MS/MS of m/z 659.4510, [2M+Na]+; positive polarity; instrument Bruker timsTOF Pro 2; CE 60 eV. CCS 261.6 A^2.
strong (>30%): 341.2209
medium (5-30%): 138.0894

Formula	C19H30N2O2
Smiles	CCC(C)(C)c1ccc(CNC(=O)N(C)CC2CC(O)C2)cc1
Name	3-[(3-hydroxycyclobutyl)methyl]-3-methyl-1-{[4-(2-methylbutan-2-yl)phenyl]methyl}urea
